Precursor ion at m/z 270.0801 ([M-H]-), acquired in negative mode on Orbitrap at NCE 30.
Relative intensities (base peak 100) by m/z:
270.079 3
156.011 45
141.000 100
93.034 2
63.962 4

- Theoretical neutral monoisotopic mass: 271.0878
- Molecular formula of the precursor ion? C12H16NO4S-
- Which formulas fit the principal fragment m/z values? 156.011 C6H6NO2S-; 141.000 C6H5O2S-; 63.962 O2S-
- Note: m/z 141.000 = C6H5O2S-
- What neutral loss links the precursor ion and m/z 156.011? C6H10O2
- Neutral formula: C12H17NO4S
- Anyone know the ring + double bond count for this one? 5
- What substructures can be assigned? carboxylic acid, sulfonamide, benzene ring
- Best-matching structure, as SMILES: N(C(CC(C)C)C(=O)O)S(=O)(=O)c1ccccc1
